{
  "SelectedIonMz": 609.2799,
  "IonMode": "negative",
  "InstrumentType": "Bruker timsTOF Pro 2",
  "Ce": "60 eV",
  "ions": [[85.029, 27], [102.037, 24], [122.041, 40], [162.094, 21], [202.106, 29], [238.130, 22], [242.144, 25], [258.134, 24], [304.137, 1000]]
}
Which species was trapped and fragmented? [2M-H]-. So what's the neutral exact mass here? 305.1439. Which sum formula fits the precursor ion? C28H41F4N2O8-. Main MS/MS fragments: 304.137 C14H20F2NO4-. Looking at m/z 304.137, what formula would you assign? C14H20F2NO4-. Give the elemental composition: C14H21F2NO4. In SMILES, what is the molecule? CCC(F)(F)C(=O)N1CCC(C2CCC(C(=O)O)O2)CC1.
